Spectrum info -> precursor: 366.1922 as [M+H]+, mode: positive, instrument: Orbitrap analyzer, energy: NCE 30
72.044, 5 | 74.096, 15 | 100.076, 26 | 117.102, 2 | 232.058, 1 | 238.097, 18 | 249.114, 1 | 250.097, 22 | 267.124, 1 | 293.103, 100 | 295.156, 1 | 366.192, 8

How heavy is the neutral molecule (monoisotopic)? 365.1852
Which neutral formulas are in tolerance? C12H24F5N5O2 (-0.3 ppm), C20H23N5O2 (-0.7 ppm), C17H29F2NO3S (+3.6 ppm), C17H24FN5O3 (-3.8 ppm); 20 CHNOPSFCl formulas within 5 ppm
Formula: C20H23N5O2
Best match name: N,N-diethyl-9-oxo-2-phenyl-1,5,6,9-tetrahydropyrazolo[1,5-a]pyrido[4,3-d]pyrimidine-7(8H)-carboxamide
Q: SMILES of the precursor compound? O=C(N(CC)CC)N1CCc2nc3cc(-c4ccccc4)[nH]n3c(=O)c2C1
